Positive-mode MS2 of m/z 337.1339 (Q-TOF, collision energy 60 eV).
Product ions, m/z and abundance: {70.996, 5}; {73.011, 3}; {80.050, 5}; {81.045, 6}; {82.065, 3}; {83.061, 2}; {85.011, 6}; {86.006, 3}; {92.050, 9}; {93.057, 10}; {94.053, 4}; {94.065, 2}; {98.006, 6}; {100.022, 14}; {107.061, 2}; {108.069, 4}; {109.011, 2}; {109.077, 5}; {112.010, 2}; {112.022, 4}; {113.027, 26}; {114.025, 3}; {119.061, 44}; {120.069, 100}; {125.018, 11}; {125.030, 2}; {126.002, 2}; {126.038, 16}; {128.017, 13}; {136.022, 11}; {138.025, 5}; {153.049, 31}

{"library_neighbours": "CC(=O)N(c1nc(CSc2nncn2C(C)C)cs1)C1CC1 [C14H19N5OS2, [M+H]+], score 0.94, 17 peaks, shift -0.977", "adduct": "[M+H]+", "formula": "C15H20N4O3S", "fragments": "153.049 C7H9N2S+, 138.025 C6H6N2S+, 136.022 C7H6NS+, 125.018 C5H5N2S+, 100.022 C4H6NS+, 98.006 C4H4NS+, 81.045 C4H5N2+, 80.050 C5H6N+", "smiles": "CC(=O)N(c1nc(Cn2c(C(C)(C)C)noc2=O)cs1)C1CC1"}
